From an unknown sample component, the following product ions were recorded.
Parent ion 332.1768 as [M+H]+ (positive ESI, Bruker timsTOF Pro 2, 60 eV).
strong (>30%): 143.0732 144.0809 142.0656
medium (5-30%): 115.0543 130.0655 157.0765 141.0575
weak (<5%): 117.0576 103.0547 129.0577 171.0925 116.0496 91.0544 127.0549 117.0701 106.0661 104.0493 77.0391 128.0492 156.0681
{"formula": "C21H21N3O", "rdbe": "13", "smiles": "CN(Cc1cccc2cnccc12)C1CCN(c2ccccc2)C1=O"}
